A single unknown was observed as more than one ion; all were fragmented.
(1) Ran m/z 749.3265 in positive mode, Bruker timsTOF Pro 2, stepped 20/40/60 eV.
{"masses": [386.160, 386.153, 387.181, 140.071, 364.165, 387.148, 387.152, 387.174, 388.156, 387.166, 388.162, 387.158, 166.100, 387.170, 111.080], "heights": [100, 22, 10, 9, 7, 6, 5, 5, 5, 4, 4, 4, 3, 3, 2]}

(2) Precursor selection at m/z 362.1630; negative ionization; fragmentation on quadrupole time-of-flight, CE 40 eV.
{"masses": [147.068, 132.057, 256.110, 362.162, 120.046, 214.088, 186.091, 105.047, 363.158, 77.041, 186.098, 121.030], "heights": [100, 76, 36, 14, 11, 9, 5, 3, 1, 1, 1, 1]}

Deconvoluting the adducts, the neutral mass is 363.1686 from 749.3265 as [2M+Na]+, 363.1703 from 362.1630 as [M-H]-.
From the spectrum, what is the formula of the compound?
C20H21N5O2
Which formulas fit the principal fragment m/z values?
from the [2M+Na]+ precursor, 386.160 C20H21N5NaO2+, 140.071 C7H10NO2+
Compound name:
1-benzoyl-N-{7-methyl-[1,2,4]triazolo[4,3-a]pyridin-3-yl}piperidine-4-carboxamide
Molecular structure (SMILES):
Cc1ccn2c(NC(=O)C3CCN(C(=O)c4ccccc4)CC3)nnc2c1
